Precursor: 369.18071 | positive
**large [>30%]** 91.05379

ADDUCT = [M+H]+
CANDIDATE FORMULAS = C21H24N2O4 (-0.5 ppm), C18H28ClF3O2 (+1.2 ppm), C13H26ClFN6O3 (-1.3 ppm), C18H31ClF2OS (-4.9 ppm), C14H29FN4O2S2 (+5.0 ppm); 35 CHNOPSFCl formulas within 5 ppm
FORMULA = C21H24N2O4
CLASS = Ethers
SMILES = CC1(C)OC(C(=O)NCc2ccccc2)C(C(=O)NCc2ccccc2)O1
INSTRUMENT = Orbitrap ID-X
COLLISION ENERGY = 60% (normalized)
